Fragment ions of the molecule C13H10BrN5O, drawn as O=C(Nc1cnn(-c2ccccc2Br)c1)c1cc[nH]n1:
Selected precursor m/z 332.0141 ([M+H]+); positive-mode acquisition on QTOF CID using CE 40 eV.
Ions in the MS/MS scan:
strong (>30%): 95.024
medium (5-30%): 132.069 159.080 181.960 183.976 237.998
weak (<5%): 131.061 151.063
